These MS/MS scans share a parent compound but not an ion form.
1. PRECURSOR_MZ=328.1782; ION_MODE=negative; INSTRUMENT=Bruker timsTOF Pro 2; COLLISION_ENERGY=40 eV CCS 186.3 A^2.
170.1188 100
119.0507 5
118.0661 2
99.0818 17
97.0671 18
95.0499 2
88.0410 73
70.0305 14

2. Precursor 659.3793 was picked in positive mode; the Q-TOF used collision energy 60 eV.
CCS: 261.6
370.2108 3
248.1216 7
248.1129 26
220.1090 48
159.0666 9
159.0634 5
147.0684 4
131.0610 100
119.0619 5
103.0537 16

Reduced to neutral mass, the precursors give 329.1855 from 328.1782 as [M-H]-, 329.1860 from 659.3793 as [2M+H]+.
{"formula": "C17H23N5O2", "fragments": "from the [M-H]- precursor, 170.1188 C9H16NO2-, 99.0818 C6H11O-, 97.0671 C6H9O-, 88.0410 C3H6NO2-, 70.0305 C3H4NO-", "smiles": "CC(OC1CCCCC1)C(=O)NCc1ccc(-c2nnn[nH]2)cc1"}
